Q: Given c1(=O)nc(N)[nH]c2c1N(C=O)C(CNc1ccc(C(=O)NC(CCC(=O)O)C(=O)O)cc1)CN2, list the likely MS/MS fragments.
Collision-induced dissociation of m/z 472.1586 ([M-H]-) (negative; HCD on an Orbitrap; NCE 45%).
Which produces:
- +++ (30-100%): 128.035 [C5H6NO3-] 272.114 315.120 357.167 [C17H21N6O3-]
- ++ (5-30%): 146.045 [C5H8NO4-] 164.057 228.124 271.130 313.177 339.155 382.164 [C18H20N7O3-] 400.173 [C18H22N7O4-]
